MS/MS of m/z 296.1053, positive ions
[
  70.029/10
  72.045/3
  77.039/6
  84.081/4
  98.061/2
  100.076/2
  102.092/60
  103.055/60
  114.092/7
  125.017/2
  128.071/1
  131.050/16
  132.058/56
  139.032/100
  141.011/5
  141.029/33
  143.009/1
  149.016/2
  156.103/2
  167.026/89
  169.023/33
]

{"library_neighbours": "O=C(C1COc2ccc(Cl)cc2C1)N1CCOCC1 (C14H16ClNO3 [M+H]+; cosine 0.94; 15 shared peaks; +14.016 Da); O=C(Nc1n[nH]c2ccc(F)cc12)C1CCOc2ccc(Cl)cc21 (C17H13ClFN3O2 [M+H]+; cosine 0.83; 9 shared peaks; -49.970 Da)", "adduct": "[M+H]+", "candidate_formulas": "C15H18ClNO3 (+1.7 ppm), C14H18NO4P (+2.3 ppm), C11H11F2N7O (-4.4 ppm), C16H13N3O3 (+7.9 ppm); 36 CHNOPSFCl formulas within 10 ppm", "formula": "C15H18ClNO3", "fragments": "167.026 C9H8ClO+, 139.032 C8H8Cl+, 131.050 C9H7O+, 103.055 C8H7+, 102.092 C5H12NO+", "diagnostic_ions": "125.017 = chlorobenzyl, 77.039 = phenyl", "smiles": "CC1COCCN1C(=O)C1COc2ccc(Cl)cc2C1", "name": "4-(6-chloro-3,4-dihydro-2H-1-benzopyran-3-carbonyl)-3-methylmorpholine", "instrument": "Bruker timsTOF Pro 2", "collision_energy": "40 eV", "ccs": "166.8"}
